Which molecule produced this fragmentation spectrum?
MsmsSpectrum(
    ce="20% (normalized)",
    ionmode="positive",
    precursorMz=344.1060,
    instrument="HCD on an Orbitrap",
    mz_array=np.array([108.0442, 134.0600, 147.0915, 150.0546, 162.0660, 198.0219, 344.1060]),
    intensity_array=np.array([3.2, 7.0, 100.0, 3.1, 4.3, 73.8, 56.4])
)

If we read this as [M+H]+, the neutral should be 344.1060 - 1.0073 = 343.0987 Da.
Of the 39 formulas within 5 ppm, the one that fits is C17H17N3O3S (-1.0 ppm, RDBE 11).
Identify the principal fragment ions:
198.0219 C8H8NO3S+, loss of C9H10N2
147.0915 C9H11N2+, loss of C8H7NO3S
134.0600 C8H8NO+, loss of C9H10N2O2S
The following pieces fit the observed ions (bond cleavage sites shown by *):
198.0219 *S(=O)(=O)c1ccc(NC(C)=O)cc1
147.0915 *n1cnc2cc(C)c(C)cc21
134.0600 *c1ccc(NC(C)=O)cc1
Match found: C17H17N3O3S / CC(=O)Nc1ccc(S(=O)(=O)n2cnc3cc(C)c(C)cc32)cc1
